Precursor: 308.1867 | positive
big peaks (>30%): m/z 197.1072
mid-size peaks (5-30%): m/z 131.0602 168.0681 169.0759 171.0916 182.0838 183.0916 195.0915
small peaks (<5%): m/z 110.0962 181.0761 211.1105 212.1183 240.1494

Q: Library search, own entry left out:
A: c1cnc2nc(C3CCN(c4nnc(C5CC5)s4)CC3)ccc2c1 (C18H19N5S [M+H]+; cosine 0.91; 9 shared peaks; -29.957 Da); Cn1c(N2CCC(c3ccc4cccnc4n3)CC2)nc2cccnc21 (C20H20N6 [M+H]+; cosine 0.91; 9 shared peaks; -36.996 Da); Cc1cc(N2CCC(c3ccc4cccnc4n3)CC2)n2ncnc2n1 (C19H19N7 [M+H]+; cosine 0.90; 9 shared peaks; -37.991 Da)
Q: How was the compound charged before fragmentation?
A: [M+H]+
Q: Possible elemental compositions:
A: C10H22F5N5 (-0.4 ppm), C18H21N5 (-0.9 ppm), C15H30FNS2 (-3.1 ppm), C15H27F2NOS (+4.2 ppm); 8 CHNOPSFCl formulas within 5 ppm
Q: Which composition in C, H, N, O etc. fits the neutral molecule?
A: C18H21N5
Q: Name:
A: 2-{1-[2-(1H-pyrazol-1-yl)ethyl]piperidin-4-yl}-1,8-naphthyridine
Q: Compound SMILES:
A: c1cnc2nc(C3CCN(CCn4cccn4)CC3)ccc2c1
Q: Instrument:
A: Orbitrap ID-X
Q: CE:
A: NCE 60%
